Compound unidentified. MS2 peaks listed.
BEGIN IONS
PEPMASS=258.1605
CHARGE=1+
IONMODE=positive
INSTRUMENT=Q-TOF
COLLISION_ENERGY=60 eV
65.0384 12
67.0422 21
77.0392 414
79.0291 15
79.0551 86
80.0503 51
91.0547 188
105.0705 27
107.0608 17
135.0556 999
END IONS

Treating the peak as [M+H-H2O]+ leaves a neutral of 258.1605 + 17.0033 = 275.1638 Da.
10 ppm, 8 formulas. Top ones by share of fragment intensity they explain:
C15H21N3O2 +1.5 ppm, 100%
C12H22FN3O3 -2.7 ppm, 45%
C13H26NO3P -4.5 ppm, 100%
C14H26ClNO2 -5.2 ppm, 66%
C8H18FN9O +7.1 ppm, 100%
Fragment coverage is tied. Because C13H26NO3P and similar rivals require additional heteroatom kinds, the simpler C15H21N3O2 is chosen (+1.5 ppm; RDBE 7).
Top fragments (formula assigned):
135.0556 C7H7N2O+, loss of C8H13N
91.0547 C7H7+, loss of C8H13N3O
80.0503 C5H6N+, loss of C10H14N2O
79.0551 C6H7+, loss of C9H13N3O
77.0392 C6H5+, loss of C9H15N3O
The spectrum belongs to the C15H21N3O2 compound O=C(NCC1(C2(O)CCC2)CC1)c1n[nH]c2c1CCC2.
